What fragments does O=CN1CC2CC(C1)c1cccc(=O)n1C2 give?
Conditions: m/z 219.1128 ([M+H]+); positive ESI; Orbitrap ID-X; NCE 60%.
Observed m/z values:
strong (>30%): 44.0493 [C2H6N+] 148.0756 [C9H10NO+] 160.0757 [C10H10NO+]
medium (5-30%): 219.1134 [C12H15N2O2+] 162.0913 [C10H12NO+] 146.0600 [C9H8NO+] 122.0598 [C7H8NO+] 117.0570 [C8H7N+]
